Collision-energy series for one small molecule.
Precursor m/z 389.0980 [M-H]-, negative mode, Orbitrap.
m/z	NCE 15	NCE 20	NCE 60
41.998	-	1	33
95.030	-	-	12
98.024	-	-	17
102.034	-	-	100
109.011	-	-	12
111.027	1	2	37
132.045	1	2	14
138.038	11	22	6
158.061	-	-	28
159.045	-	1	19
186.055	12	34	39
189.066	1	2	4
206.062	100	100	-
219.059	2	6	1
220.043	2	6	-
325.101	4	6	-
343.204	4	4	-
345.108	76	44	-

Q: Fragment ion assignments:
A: 345.108 C18H18FN2O2S-; 186.055 C11H8NO2-; 158.061 C10H8NO-; 138.038 C7H8NS-; 132.045 C8H6NO-; 111.027 C6H7S-; 109.011 C6H5S-; 102.034 C7H4N-
Q: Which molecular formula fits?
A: C19H19FN2O4S
Q: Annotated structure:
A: O=C(CCC(=O)N1CCc2sccc2C1)NC(C(=O)O)c1ccccc1F
